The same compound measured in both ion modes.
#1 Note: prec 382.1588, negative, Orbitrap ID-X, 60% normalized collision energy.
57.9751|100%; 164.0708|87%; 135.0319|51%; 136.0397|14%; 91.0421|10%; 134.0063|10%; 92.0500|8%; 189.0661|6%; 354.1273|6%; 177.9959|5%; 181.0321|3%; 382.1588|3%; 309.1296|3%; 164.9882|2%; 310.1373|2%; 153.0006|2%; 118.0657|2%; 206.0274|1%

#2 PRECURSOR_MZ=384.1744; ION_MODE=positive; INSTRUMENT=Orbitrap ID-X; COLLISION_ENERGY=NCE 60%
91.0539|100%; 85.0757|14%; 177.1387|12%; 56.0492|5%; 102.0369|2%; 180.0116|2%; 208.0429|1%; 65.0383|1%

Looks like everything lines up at 383.1661 from 382.1588 as [M-H]-; 383.1671 from 384.1744 as [M+H]+ neutral.
1. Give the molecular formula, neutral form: C21H25N3O2S
2. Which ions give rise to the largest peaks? from the [M+H]+ precursor, 177.1387 C11H17N2+; 91.0539 C7H7+; 85.0757 C4H9N2+; 56.0492 C3H6N+
3. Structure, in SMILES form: CCOC(=O)c1ccc(NC(=S)N2CCN(Cc3ccccc3)CC2)cc1
4. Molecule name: 4-[(4-Benzyl-piperazine-1-carbothioyl)-amino]-benzoic acid ethyl ester
